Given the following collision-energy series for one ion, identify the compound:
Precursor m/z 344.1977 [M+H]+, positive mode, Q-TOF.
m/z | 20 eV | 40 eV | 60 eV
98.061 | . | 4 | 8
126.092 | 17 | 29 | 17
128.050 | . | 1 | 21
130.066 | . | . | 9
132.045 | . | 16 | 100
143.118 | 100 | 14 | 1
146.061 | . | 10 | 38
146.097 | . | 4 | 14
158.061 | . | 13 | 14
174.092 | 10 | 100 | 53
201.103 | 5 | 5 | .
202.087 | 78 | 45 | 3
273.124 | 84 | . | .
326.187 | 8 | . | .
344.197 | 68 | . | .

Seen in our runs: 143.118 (C7H15N2O+) tops the low-energy scan, 132.045 (C8H6NO+) tops the high-energy scan.
FRAGMENTS: 273.124 C15H17N2O3+, 202.087 C12H12NO2+, 174.092 C11H12NO+, 158.061 C10H8NO+, 146.097 C10H12N+, 146.061 C9H8NO+, 143.118 C7H15N2O+, 132.045 C8H6NO+
FORMULA: C19H25N3O3
SMILES: N(CCC(=O)N1CCCC1)C(=O)CCC1Cc2ccccc2NC1=O
NAME: 3-(2-oxo-1,2,3,4-tetrahydroquinolin-3-yl)-N-[3-oxo-3-(pyrrolidin-1-yl)propyl]propanamide
